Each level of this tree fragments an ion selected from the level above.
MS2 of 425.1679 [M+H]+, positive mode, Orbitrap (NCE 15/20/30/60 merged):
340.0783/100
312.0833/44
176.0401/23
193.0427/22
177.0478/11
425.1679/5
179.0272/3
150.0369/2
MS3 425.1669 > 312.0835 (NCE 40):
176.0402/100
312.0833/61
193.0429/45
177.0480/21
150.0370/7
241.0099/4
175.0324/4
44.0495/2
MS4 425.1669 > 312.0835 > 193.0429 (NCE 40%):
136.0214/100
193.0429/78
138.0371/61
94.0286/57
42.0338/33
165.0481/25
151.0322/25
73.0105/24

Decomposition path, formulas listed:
C19H29N4O3S2+ -(C6H11NO)-> C13H18N3O2S2+ -(C4H9NOS)-> C9H9N2OS+
{"formula": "C19H28N4O3S2", "smiles": "CCCN(C)S(=O)(=O)c1cc(-c2nc(C)cs2)n(CC(=O)N2CCCCC2)c1", "name": "N-METHYL-5-(4-METHYL-1,3-THIAZOL-2-YL)-1-[2-OXO-2-(PIPERIDIN-1-YL)ETHYL]-N-PROPYL-1H-PYRROLE-3-SULFONAMIDE"}
